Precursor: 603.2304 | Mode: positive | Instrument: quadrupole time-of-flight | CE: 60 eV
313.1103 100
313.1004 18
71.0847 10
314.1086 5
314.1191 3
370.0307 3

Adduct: [2M+Na]+
Formula: C14H18N4OS
Fragments: 313.1103 C14H18N4NaOS+
Smiles: CCCc1cc(C(=O)Nc2nc3c(s2)CCCC3)[nH]n1
